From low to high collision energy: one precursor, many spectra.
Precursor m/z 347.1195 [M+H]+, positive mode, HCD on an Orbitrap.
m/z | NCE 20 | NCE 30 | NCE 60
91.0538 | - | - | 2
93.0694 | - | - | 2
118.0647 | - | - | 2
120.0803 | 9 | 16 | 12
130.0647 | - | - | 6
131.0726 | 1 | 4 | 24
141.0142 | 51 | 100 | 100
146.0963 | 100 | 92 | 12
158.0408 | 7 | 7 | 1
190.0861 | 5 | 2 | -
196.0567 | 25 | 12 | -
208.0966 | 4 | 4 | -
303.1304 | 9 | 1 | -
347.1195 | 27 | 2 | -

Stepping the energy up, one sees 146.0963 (C10H12N+) lose its lead to 141.0142 (C7H3F2O+).
1. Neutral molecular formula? C18H16F2N2O3
2. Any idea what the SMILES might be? Cc1ccc(N2CC(CNC(=O)c3c(F)cccc3F)OC2=O)cc1
